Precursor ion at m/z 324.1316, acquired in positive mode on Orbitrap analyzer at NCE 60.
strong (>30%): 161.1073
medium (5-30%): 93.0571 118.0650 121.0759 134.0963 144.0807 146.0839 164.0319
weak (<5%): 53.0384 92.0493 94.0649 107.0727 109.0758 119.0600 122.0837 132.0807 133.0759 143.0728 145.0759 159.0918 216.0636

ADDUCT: [M+H]+
FORMULA: C16H16F3N3O
SMILES: Cc1cc(N2CCC(Oc3ccc(C(F)(F)F)cn3)C2)ccn1
